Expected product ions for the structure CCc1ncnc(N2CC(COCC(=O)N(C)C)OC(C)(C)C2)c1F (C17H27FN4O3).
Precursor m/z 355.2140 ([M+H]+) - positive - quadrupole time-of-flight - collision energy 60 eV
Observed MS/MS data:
30-100%: [125.052	142.078	154.078	165.070	180.094	192.094]
5-30%: [86.061	98.041	126.072	127.059	166.077	177.070	178.078	188.119	208.125]
